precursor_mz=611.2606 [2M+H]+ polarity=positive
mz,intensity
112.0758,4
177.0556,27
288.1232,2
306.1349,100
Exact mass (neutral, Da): 305.1263. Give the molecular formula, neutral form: C16H19NO5. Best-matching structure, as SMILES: CC1(C(=O)O)CCN(C(=O)c2ccc3c(c2)OCCCO3)C1. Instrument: Bruker timsTOF Pro 2. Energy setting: 40 eV. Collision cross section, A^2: 237.7.
